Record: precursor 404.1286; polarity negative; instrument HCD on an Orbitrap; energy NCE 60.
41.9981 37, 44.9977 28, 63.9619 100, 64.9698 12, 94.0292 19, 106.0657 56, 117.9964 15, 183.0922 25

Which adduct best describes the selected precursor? [M+HCOO]-
Which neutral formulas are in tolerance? C12H20F3N3O6 (-0.1 ppm), C18H21N3O3S (+0.1 ppm), C12H24Cl2FN5O2 (+3.6 ppm); 42 CHNOPSFCl formulas within 5 ppm
Which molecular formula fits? C18H21N3O3S
Major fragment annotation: 183.0922 C12H11N2-, 117.9964 C3H4NO2S-, 106.0657 C7H8N-, 63.9619 O2S-, 41.9981 CNO-
Informative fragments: 41.9981 = cyanate
Identify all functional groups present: amide, sulfone, aniline nitrogen, benzene ring, pyridine
Structure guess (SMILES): c1ccc(N(C)c2ccc(C(=O)NC3CCS(=O)(=O)CC3)cn2)cc1
